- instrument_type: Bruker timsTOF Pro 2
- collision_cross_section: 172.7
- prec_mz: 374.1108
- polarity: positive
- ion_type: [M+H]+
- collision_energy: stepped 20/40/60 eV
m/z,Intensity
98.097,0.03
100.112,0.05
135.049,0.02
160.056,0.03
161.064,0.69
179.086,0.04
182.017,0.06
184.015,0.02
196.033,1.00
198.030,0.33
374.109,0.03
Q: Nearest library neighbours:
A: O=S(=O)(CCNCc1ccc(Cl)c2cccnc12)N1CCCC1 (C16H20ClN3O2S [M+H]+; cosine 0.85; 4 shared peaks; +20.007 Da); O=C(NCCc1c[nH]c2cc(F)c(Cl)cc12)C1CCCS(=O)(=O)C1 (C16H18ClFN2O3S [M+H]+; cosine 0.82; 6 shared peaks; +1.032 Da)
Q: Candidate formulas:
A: C16H21ClFN3O2S (+2.2 ppm), C15H16N7O3P (-4.6 ppm), C15H10F3N9 (+6.4 ppm), C11H19ClF3N7S (-7.5 ppm); 115 CHNOPSFCl formulas within 10 ppm
Q: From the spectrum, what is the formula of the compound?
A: C16H21ClFN3O2S
Q: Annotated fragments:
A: 196.033 C10H8ClFN+; 182.017 C9H6ClFN+; 100.112 C6H14N+
Q: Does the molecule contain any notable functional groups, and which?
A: sulfonamide, benzene ring, indole, aryl fluoride, aryl chloride
Q: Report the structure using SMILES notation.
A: O=S(=O)(NCCc1c[nH]c2cc(F)c(Cl)cc12)N1CCCCCC1
Q: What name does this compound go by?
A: N-[2-(5-chloro-6-fluoro-1H-indol-3-yl)ethyl]azepane-1-sulfonamide
